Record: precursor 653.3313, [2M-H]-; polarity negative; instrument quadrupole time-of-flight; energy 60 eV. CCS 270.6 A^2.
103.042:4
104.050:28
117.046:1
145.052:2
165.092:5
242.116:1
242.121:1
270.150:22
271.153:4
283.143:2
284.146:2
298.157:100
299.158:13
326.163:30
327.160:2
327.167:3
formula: C17H21N5O2
fragments: 326.163 C17H20N5O2-; 165.092 C10H13O2-; 104.050 C7H6N-
groups: amide, benzene ring
smiles: C1(CC(=O)Nc2cccc(-c3nnn[nH]3)c2)CCC2(CCC2)CO1
